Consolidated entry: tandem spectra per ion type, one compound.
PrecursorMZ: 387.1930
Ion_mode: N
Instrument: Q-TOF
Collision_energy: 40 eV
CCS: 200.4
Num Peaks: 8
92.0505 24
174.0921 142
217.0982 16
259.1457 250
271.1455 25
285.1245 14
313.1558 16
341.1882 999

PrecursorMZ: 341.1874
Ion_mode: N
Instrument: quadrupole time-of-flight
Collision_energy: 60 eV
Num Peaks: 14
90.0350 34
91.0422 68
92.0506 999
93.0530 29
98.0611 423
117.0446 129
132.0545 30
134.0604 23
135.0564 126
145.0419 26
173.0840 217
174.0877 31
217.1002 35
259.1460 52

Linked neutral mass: 342.1948 from 387.1930 as [M+HCOO]-; 342.1947 from 341.1874 as [M-H]-
{"formula": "C20H26N2O3", "fragments": "from the [M+HCOO]- precursor, 341.1882 C20H25N2O3-; 259.1457 C15H19N2O2-; 174.0921 C11H12NO-", "smiles": "C1(C)(NC(=O)c2cccc(NC(=O)C3CC3C)c2)CCOC1C1CC1", "name": "N-(2-cyclopropyl-3-methyloxolan-3-yl)-3-(2-methylcyclopropaneamido)benzamide"}
